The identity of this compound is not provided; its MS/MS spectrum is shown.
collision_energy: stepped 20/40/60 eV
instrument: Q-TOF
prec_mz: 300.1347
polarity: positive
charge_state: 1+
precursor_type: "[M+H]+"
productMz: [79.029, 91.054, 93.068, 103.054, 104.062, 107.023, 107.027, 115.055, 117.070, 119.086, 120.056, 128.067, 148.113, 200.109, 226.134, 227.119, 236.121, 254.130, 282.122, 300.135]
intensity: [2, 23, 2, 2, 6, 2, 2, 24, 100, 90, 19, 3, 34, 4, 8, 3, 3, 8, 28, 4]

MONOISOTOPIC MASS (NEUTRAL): 299.1270. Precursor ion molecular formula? C16H18N3O3+. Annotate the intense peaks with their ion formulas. 254.130 C15H16N3O+; 226.134 C14H16N3+; 148.113 C10H14N+; 120.056 C6H6N3+; 119.086 C9H11+; 117.070 C9H9+; 115.055 C9H7+; 91.054 C7H7+. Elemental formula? C16H17N3O3. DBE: 10. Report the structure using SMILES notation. Cc1ccc(C)c(CN(C)C(=O)c2cnc(C(=O)O)cn2)c1.
